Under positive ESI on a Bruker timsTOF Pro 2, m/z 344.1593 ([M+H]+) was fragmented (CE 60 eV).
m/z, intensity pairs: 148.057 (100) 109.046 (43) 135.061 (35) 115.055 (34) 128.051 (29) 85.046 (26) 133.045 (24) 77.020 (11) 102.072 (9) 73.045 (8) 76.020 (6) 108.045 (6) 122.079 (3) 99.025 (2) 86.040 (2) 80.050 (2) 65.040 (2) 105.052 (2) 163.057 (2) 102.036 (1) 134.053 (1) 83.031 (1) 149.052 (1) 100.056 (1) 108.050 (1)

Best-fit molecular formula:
C16H20F3N3O2
Any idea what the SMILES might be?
FC1(F)CCN(C(=O)NCC(Cc2ccc(F)cc2)C(N)=O)CC1
